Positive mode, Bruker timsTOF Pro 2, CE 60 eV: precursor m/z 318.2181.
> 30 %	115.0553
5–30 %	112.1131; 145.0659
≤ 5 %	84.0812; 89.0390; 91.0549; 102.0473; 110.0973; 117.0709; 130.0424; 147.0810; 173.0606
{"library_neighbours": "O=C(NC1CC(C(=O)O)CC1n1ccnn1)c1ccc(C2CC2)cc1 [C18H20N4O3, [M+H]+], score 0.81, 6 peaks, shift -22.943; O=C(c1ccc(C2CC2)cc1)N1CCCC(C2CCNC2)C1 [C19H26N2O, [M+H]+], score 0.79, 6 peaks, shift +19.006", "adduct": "[M+H]+", "formula": "C18H27N3O2", "smiles": "COc1cccc2c1CCC2(N)C(=O)NCC1(C)CCNCC1"}
